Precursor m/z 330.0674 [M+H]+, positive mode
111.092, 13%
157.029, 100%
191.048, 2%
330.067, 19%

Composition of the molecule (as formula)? C13H16ClN3O3S. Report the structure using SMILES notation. C(C)(C)n1cnc(S(=O)(=O)Nc2ccc(OC)c(Cl)c2)c1. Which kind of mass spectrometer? Orbitrap ID-X. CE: 20% (normalized).
